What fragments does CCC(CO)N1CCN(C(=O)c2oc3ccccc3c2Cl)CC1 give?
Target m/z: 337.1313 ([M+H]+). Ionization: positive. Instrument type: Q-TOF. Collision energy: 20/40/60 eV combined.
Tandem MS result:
123.000	0.37 <C7H4Cl+>
178.990	1.00 <C9H4ClO2+>
222.032	0.24 <C11H9ClNO2+>
248.047	0.12 <C13H11ClNO2+>
265.074	0.11 <C13H14ClN2O2+>
294.089	0.07 <C15H17ClNO3+>
337.132	0.92 <C17H22ClN2O3+>
CCS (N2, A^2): 184.0
